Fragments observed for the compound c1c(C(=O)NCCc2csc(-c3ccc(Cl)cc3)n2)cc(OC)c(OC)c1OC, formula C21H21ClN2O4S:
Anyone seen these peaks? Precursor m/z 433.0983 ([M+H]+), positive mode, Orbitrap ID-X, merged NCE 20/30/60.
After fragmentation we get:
433.0977	19
222.0136	3
195.0649	100
185.0807	4
167.0701	4
152.0465	12
139.0750	8
124.0516	5
122.0359	2
109.0645	3
79.0539	5
